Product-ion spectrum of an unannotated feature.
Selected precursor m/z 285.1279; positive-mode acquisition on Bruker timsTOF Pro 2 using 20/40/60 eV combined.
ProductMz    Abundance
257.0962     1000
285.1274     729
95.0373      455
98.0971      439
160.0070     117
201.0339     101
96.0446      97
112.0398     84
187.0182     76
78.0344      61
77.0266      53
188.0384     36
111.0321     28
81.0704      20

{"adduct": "[M+H]+", "formula": "C13H20N2O3S", "smiles": "C=C(C)CN(CC)S(=O)(=O)c1ccc(OCC)nc1"}
